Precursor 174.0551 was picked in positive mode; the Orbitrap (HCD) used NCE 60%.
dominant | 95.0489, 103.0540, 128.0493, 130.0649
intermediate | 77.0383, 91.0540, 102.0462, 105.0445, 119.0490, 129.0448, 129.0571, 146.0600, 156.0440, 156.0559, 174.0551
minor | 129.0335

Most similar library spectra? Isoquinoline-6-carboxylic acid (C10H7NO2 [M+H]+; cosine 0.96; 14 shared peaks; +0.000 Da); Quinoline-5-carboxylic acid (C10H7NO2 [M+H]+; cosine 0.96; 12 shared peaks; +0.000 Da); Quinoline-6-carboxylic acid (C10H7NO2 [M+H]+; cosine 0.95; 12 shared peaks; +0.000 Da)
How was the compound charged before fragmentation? [M+H]+
Proposed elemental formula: C10H7NO2
Key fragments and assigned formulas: 130.0649 C9H8N+; 129.0571 C9H7N+; 128.0493 C9H6N+
Sum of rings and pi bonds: 8
Proposed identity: Isoquinoline-5-carboxylic acid
Output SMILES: O=C(O)c1cccc2cnccc12
